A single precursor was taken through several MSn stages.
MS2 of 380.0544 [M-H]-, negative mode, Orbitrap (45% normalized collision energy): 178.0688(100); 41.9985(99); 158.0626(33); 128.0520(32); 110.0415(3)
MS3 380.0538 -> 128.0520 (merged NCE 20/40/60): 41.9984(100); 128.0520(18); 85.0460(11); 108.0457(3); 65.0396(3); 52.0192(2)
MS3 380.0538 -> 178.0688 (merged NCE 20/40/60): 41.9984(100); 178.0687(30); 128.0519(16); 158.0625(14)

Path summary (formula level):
C15H17ClF2NO4S- -(C9H10ClFO3S)-> C6H7FNO-
C15H17ClF2NO4S- -(C8H7ClO2S)-> C7H10F2NO2-
- Identify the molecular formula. C15H18ClF2NO4S
- Suggested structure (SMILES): O=C(NS(=O)(=O)CCc1cccc(Cl)c1)C(F)(F)C1CCOCC1
